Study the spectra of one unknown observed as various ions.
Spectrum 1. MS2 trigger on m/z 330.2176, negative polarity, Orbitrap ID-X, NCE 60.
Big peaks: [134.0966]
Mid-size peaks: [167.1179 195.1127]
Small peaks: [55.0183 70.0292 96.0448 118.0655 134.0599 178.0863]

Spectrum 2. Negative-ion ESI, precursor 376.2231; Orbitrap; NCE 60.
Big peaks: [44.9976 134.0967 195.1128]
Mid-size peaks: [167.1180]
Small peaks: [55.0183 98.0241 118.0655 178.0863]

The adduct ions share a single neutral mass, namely 331.2249 from 330.2176 as [M-H]-; 331.2249 from 376.2231 as [M+HCOO]-.
1. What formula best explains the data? C19H29N3O2
2. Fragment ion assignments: from the [M-H]- precursor, 195.1127 C10H15N2O2-; 167.1179 C9H15N2O-; 134.0966 C9H12N-; 118.0655 C8H8N-
3. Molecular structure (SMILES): CC(C)c1ccc(NC(=O)CCC(=O)NCCN2CCCC2)cc1
4. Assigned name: N~1~-(4-isopropylphenyl)-N~4~-[2-(1-pyrrolidinyl)ethyl]succinamide
